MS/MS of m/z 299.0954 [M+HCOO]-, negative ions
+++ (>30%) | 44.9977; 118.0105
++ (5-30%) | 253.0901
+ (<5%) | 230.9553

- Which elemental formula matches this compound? C11H12F2N4O
- Identify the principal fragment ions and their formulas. 253.0901 C11H11F2N4O-; 118.0105 C4H2F2NO-
- Moieties: pyrimidine
- Structure, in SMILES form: CCc1cc(NCc2cc(C(F)F)on2)ncn1
- Instrument: Orbitrap ID-X
- CE: NCE 15
